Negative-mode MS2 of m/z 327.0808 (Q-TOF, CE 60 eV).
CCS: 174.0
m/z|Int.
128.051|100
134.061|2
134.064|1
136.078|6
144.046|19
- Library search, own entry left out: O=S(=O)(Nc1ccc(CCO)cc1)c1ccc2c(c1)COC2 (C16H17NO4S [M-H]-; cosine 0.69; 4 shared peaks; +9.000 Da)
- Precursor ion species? [M-H]-
- Mass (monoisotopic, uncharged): 328.0882
- Formula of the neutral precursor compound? C17H16N2O3S
- What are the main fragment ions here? 136.078 C8H10NO-; 128.051 C9H6N-
- Top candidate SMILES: Cc1ccc(NS(=O)(=O)c2cccc3ncccc23)c(C)c1O
